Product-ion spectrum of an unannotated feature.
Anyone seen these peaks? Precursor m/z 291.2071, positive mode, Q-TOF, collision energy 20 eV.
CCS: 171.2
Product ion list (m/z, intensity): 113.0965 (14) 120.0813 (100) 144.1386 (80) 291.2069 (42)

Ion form [M+H]+; neutral M computed as 291.2071 - 1.0073 = 290.1998.
8 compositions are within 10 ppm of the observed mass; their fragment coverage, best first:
C17H26N2O2 +1.4 ppm, 100%
C14H27FN2O3 -2.6 ppm, 48%
C10H23FN8O +6.7 ppm, 48%
C15H31O3P -4.3 ppm, 7%
C16H31ClO2 -4.9 ppm, 7%
best_formula=C17H26N2O2 ppm_error=+1.4 rdbe=6
Interpretation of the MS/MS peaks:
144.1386 C8H18NO+, loss of C9H9NO
120.0813 C8H10N+, loss of C9H17NO2; phenylalanine immonium
113.0965 C7H13O+, loss of C10H14N2O
Substructures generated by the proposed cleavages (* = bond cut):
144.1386 *N(C)CCC1CCOCC1
120.0813 *C(N)Cc1ccccc1
113.0965 *CCC1CCOCC1
Answer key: 2-amino-N-methyl-N-[2-(oxan-4-yl)ethyl]-3-phenylpropanamide (C17H26N2O2); SMILES CN(CCC1CCOCC1)C(=O)C(N)Cc1ccccc1
